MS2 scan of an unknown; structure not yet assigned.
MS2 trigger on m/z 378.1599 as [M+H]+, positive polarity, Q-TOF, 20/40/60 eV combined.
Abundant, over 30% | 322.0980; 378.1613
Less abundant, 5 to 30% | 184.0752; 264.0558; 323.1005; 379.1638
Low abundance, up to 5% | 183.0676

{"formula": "C17H23N5O3S", "groups": "methoxy; sulfonamide; benzene ring; imidazole; pyrazole", "smiles": "COCCn1c(-c2cnn(C(C)(C)C)c2)nc2cc(S(N)(=O)=O)ccc21"}
